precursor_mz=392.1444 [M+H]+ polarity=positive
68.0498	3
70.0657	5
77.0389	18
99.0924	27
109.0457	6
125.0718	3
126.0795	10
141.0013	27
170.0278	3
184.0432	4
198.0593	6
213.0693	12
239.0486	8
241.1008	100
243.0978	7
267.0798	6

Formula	C19H22FN3O3S
Fragments	241.1008 C11H17N2O2S+; 99.0924 C5H11N2+; 77.0389 C6H5+
Smiles	O=C(NCc1cccc(F)c1)N1CCCN(S(=O)(=O)c2ccccc2)CC1
Instrument	Bruker timsTOF Pro 2
Collision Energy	40 eV
Ccs	186.4
